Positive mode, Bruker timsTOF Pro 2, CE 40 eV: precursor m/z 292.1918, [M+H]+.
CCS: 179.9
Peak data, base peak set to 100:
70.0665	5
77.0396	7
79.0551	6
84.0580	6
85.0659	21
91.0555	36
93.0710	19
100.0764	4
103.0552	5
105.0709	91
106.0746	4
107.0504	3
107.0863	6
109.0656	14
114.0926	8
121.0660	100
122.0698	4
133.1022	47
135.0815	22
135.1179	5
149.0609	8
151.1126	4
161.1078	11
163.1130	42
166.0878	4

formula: C17H25NO3
smiles: Cc1cc(OCC(=O)NCC2CCCO2)ccc1C(C)C
name: 2-[3-methyl-4-(propan-2-yl)phenoxy]-N-[(oxolan-2-yl)methyl]acetamide
